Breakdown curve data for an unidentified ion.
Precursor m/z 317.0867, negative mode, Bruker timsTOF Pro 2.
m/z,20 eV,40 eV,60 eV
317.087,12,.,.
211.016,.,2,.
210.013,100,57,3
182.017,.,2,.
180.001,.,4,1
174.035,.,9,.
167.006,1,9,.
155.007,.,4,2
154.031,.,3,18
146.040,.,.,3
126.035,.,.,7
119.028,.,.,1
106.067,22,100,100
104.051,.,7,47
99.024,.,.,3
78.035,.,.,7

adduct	[M-H]-
fragments	210.013 C10H6ClFNO-, 154.031 C10H4NO-, 104.051 C7H6N-
formula	C17H16ClFN2O
smiles	CC(C(=O)NC1CC1c1ccc(Cl)c(F)c1)c1ccncc1
